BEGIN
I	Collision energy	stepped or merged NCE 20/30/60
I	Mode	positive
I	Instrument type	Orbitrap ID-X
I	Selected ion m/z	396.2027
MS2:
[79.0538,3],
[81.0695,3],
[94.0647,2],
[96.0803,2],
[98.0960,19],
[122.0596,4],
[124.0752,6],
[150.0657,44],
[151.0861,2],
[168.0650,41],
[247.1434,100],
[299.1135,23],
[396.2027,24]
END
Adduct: [M+H]+
Formula: C21H25N5O3
Smiles: Cc1cn2nc(OCC3CCN(C(=O)c4noc5c4CCCC5)CC3)ccc2n1
